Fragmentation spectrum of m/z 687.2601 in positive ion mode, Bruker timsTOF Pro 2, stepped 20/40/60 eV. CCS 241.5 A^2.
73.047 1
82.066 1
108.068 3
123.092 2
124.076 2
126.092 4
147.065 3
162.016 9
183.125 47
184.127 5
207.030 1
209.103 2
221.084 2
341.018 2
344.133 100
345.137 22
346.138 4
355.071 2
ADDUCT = [2M+H]+
NEUTRAL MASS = 343.1256
FORMULA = C14H16F3N5O2
RDBE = 8
SMILES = COC1CN(C(=O)c2c[nH]c(C(F)(F)F)c2)CC1c1cn(C)nn1
